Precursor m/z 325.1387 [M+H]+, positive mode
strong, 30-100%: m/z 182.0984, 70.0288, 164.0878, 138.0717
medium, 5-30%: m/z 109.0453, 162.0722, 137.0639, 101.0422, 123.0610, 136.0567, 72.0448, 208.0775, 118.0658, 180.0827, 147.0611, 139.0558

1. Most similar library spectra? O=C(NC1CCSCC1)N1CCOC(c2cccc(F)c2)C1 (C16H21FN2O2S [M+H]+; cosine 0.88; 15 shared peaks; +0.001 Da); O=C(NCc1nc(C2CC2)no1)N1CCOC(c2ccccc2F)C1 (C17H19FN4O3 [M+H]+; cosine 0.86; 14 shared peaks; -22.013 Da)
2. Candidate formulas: C24H17F (0.0 ppm), C16H21FN2O2S (+2.0 ppm), C9H21F4N4O2P (-7.4 ppm), C11H24N4O3S2 (+7.5 ppm); 50 CHNOPSFCl formulas within 10 ppm
3. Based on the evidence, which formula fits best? C16H21FN2O2S
4. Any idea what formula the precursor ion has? C16H22FN2O2S+
5. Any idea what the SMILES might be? O=C(NC1CCSCC1)N1CCOC(c2ccccc2F)C1
6. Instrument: Bruker timsTOF Pro 2
7. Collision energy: 40 eV
8. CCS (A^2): 176.9
